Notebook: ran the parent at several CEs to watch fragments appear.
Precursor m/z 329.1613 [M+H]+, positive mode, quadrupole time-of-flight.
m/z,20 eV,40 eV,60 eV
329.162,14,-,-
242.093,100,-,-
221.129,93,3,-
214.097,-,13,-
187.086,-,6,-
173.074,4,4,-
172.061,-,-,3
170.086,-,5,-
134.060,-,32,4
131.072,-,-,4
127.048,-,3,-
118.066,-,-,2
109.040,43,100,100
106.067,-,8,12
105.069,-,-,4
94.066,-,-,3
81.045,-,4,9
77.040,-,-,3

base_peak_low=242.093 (C13H12N3O2+); base_peak_high=109.040 (C5H5N2O+)
Write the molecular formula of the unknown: C17H20N4O3. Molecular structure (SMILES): Cc1ccc(NC(=O)c2nc[nH]c2C)cc1C(=O)N1CCOCC1.
